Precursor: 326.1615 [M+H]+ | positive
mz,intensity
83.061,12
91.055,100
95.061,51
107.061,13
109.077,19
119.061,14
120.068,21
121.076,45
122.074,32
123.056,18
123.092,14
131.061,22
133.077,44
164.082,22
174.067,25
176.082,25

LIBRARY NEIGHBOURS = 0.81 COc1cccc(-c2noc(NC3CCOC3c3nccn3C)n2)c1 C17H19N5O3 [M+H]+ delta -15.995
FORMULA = C17H19N5O2
PRECURSOR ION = C17H20N5O2+
SMILES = Cc1ccc(-c2noc(NC3CCOC3c3nccn3C)n2)cc1
NAME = N-[(2S,3S)-2-(1-methyl-1H-imidazol-2-yl)oxolan-3-yl]-3-(4-methylphenyl)-1,2,4-oxadiazol-5-amine
INSTRUMENT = Bruker timsTOF Pro 2
COLLISION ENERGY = 60 eV
CCS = 176.3
